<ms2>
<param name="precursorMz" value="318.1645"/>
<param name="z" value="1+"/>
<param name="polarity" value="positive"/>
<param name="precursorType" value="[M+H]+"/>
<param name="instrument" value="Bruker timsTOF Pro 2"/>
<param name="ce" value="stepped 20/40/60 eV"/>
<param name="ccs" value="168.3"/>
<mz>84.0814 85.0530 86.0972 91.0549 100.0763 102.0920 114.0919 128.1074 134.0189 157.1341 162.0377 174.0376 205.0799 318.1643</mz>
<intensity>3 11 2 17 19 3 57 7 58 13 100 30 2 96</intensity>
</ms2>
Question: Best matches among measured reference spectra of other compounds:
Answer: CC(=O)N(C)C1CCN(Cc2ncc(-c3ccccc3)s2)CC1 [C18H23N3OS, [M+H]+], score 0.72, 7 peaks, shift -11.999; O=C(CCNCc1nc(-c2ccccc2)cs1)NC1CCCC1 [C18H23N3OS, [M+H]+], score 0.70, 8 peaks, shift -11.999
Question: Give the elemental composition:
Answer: C17H23N3OS
Question: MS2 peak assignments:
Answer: 174.0376 C10H8NS+, 162.0377 C9H8NS+, 114.0919 C6H12NO+
Question: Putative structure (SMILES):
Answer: c1ccc(-c2csc(CNCC3CN(CC)CCO3)n2)cc1
